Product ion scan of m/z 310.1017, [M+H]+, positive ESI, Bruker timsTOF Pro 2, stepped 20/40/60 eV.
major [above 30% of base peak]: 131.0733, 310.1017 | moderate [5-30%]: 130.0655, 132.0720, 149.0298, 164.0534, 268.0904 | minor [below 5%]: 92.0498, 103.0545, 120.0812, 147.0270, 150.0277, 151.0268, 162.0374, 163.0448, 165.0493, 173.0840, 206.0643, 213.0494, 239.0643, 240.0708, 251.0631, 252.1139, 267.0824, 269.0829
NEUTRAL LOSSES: C2H2O (ketene) to 268.0904
FORMULA: C17H15N3OS
SMILES: CC(=O)Nc1ccc(-c2nc(-c3ccccn3)sc2C)cc1
NAME: N-{4-[5-methyl-2-(pyridin-2-yl)-1,3-thiazol-4-yl]phenyl}acetamide
